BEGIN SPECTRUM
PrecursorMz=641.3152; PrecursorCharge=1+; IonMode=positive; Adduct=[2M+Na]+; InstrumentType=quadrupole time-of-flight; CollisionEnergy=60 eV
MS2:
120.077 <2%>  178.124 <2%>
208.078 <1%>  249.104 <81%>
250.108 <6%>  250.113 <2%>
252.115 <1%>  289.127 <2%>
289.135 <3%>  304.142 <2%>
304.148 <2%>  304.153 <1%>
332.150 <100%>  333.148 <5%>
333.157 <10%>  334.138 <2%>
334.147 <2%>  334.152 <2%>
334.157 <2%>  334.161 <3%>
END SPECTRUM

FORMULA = C14H23N5OS
PRECURSOR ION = C28H46N10NaO2S2+
SMILES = C1CCCCC1NC(=O)C(C)SCc1nnnn1C1CC1
